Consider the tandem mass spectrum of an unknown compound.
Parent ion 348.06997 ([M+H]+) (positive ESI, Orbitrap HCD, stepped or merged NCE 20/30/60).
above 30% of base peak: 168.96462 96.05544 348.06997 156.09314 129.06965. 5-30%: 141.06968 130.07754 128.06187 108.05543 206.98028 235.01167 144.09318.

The [M+H]+ assignment implies a neutral mass of 348.06997 - 1.0073 = 347.0627 Da.
Allowing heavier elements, C16H18BrN3O fits at -1.8 ppm (RDBE 9).
Candidate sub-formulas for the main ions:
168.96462 C7H6Br+, loss of C9H13N3O
156.09314 C12H12+, loss of C4H7BrN3O
141.06968 C11H9+, loss of C5H10BrN3O
129.06965 C10H9+, loss of C6H10BrN3O
96.05544 C4H6N3+, loss of C12H13BrO
Cleaved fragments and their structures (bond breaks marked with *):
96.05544 *Nc1ncccn1
Solution: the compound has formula C16H18BrN3O and SMILES Brc1cccc(C2(CNc3ncccn3)CCOCC2)c1.
